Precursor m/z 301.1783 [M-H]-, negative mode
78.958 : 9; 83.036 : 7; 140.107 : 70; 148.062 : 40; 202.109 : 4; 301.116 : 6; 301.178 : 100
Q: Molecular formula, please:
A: C15H22N6O
Q: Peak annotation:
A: 202.109 C10H12N5-
Q: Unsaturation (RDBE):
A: 8
Q: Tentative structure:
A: Cc1cc(N2CCC(C(=O)NC(C)(C)C)C2)n2ncnc2n1
Q: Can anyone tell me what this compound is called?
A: N-tert-butyl-1-{5-methyl-[1,2,4]triazolo[1,5-a]pyrimidin-7-yl}pyrrolidine-3-carboxamide
Q: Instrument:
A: Orbitrap ID-X
Q: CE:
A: merged NCE 20/45/60
